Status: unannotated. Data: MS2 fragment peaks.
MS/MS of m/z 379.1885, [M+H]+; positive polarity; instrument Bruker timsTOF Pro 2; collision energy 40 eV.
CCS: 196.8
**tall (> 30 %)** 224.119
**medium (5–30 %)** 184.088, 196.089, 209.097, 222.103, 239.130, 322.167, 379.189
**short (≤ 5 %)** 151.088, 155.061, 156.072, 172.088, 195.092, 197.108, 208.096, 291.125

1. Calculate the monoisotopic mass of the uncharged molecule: 378.1804
2. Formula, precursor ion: C20H23N6O2+
3. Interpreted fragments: 224.119 C14H14N3+; 196.089 C12H10N3+; 184.088 C11H10N3+
4. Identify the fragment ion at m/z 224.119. C14H14N3+
5. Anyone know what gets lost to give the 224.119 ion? C6H9N3O2
6. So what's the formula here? C20H22N6O2
7. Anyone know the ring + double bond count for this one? 13
8. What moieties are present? aniline nitrogen, pyridine, pyrrolidine, pyrimidine
9. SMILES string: Cn1c(N2CCC(Nc3ccc(-c4ccncc4)cn3)C2)cc(=O)n(C)c1=O
10. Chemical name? 6-[(3S)-3-({[3,4'-bipyridin]-6-yl}amino)pyrrolidin-1-yl]-1,3-dimethyl-1,2,3,4-tetrahydropyrimidine-2,4-dione
